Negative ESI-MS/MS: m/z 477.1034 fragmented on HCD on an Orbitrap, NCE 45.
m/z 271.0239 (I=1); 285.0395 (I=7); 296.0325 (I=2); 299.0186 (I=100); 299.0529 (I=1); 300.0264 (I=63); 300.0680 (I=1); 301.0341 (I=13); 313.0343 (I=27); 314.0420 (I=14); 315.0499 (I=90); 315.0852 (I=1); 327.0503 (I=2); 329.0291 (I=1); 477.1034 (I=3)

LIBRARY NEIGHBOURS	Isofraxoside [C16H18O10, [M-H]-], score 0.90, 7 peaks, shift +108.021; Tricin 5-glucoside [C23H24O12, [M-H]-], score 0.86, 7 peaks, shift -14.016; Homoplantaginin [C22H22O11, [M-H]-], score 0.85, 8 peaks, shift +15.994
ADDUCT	[M-H]-
NEUTRAL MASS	478.1111
FORMULA	C22H22O12
NP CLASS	Shikimates and Phenylpropanoids; Flavonoids
SMILES	c1cc(-c2cc(=O)c3c(O)c(OC)c(OC4OC(CO)C(O)C(O)C4O)cc3o2)cc(O)c1O
NAME	Nepitrin
